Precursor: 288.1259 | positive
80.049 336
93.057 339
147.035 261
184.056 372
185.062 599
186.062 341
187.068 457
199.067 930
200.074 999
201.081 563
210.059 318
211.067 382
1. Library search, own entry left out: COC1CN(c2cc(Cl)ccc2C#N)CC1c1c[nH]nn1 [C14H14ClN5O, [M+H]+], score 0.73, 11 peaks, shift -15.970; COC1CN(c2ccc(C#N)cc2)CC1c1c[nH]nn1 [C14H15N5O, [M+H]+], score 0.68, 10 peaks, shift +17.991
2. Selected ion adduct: [M+H]+
3. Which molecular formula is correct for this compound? C14H14FN5O
4. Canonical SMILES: COC1CN(c2cccc(F)c2C#N)CC1c1c[nH]nn1
5. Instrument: Bruker timsTOF Pro 2
6. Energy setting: 40 eV
7. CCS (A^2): 161.1
